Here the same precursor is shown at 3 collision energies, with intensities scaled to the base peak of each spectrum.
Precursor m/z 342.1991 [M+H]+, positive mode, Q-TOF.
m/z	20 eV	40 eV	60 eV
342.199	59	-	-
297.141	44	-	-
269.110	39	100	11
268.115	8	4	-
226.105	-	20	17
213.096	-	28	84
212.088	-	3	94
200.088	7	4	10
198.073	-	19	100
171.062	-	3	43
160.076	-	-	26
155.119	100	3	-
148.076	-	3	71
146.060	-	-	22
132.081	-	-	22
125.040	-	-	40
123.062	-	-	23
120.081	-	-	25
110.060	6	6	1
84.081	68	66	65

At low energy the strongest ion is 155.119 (C8H15N2O+), but at high energy 198.073 (C10H10F2NO+) outgrows it.
Q: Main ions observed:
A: 297.141 C15H19F2N2O2+, 269.110 C13H15F2N2O2+, 226.105 C12H14F2NO+, 213.096 C11H13F2NO+, 212.088 C11H12F2NO+, 198.073 C10H10F2NO+, 171.062 C9H9F2O+, 160.076 C10H10NO+
Q: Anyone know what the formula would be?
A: C17H25F2N3O2
Q: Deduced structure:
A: CCNC(=O)N1CCC(Nc2ccc(C)c(OCC(F)F)c2)CC1
